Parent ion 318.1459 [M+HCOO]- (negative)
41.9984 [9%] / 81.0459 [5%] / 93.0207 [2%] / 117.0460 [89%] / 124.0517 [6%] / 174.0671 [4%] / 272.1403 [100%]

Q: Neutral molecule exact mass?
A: 273.1477
Q: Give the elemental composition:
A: C15H19N3O2
Q: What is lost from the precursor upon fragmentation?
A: CH2O2 (formic acid from the adduct) to 272.1403
Q: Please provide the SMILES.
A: C1CCC(C(O)CNC(=O)c2cc3cccnc3[nH]2)C1
Q: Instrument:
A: Orbitrap ID-X, MSn scans merged into one pseudo-MS2
Q: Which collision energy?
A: stepped or merged NCE 15/20/40/60
